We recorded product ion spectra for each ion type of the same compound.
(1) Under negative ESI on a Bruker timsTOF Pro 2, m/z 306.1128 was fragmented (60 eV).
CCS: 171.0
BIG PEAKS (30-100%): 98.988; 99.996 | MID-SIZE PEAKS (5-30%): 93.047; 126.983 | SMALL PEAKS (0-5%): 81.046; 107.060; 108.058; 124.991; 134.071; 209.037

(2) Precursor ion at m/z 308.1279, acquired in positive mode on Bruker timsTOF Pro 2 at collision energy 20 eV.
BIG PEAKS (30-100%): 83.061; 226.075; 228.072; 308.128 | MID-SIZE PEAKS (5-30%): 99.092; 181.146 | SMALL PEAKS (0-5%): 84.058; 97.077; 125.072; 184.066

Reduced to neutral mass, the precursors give 307.1201 from 306.1128 as [M-H]-, 307.1206 from 308.1279 as [M+H]+.
formula	C14H18ClN5O
fragments	from the [M+H]+ precursor, 226.075 C10H13ClN3O+, 181.146 C9H17N4+, 99.092 C5H11N2+, 97.077 C5H9N2+, 83.061 C4H7N2+
smiles	CN1CCN(C(=O)c2cc(Cl)c[nH]2)CC1c1nccn1C
